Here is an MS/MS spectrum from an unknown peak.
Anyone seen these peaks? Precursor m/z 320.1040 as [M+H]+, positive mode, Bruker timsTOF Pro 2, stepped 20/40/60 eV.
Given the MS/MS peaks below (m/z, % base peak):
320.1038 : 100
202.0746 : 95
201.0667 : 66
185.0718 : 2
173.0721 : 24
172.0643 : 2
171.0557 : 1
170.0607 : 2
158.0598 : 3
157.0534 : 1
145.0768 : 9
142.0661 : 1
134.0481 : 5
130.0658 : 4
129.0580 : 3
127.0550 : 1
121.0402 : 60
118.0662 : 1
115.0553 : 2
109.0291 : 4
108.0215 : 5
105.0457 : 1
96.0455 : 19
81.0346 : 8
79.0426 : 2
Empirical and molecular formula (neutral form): C18H13N3O3. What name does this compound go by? 3-[(3-cyanophenoxy)methyl]-N-(pyridin-4-yl)furan-2-carboxamide. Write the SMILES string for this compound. N#Cc1cccc(OCc2ccoc2C(=O)Nc2ccncc2)c1.
